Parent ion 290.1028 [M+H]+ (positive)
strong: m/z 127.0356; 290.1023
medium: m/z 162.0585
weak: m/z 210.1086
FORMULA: C13H17F2NO2S
FRAGMENTS: 162.0585 C6H12NO2S+; 127.0356 C7H5F2+
SMILES: CCN(Cc1cccc(F)c1F)C1CCS(=O)(=O)C1
INSTRUMENT: Bruker timsTOF Pro 2
COLLISION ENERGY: 20 eV
CCS: 158.7
